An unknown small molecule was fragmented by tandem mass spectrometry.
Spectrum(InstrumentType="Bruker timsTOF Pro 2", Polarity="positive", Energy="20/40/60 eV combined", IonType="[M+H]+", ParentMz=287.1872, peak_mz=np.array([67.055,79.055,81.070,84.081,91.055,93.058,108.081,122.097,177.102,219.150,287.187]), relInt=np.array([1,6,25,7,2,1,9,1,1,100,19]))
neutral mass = 286.1794
precursor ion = C16H23N4O+
fragments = 219.150 C13H19N2O+, 108.081 C7H10N+, 84.081 C5H10N+, 81.070 C6H9+, 79.055 C6H7+
formula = C16H22N4O
rdbe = 8
groups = amide; nitrile; pyrrolidine; pyrazole
name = 1-{2-[(1H-pyrazol-1-yl)methyl]pyrrolidine-1-carbonyl}cyclohexane-1-carbonitrile
smiles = N#CC1(C(=O)N2CCCC2Cn2cccn2)CCCCC1
